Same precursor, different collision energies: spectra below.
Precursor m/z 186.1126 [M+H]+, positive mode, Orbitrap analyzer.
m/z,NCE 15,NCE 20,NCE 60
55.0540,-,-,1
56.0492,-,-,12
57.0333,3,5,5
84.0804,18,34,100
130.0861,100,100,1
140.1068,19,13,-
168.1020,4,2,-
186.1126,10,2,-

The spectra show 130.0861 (C6H12NO2+) as the strongest signal at low energy, with 84.0804 (C5H10N+) taking its place at high energy.
Question: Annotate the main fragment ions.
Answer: 140.1068 C8H14NO+; 130.0861 C6H12NO2+; 84.0804 C5H10N+; 56.0492 C3H6N+
Question: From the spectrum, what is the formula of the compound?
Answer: C9H15NO3
Question: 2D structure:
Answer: N1(C(=O)CC)CCCCC1C(=O)O
Question: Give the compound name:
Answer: 1-propanoylpiperidine-2-carboxylic acid
